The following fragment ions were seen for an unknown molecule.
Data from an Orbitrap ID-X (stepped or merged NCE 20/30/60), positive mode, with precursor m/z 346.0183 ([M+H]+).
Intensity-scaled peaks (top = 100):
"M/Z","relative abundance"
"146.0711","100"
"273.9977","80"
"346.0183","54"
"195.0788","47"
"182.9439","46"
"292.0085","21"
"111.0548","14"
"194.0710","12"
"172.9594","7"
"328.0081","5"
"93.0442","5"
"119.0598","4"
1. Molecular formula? C15H12BrN3O2
2. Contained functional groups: amide; lactam; benzene ring; pyridine; aryl bromide
3. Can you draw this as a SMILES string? O=C1CCN(C(=O)c2ccc(Br)cc2)c2cnccc2N1
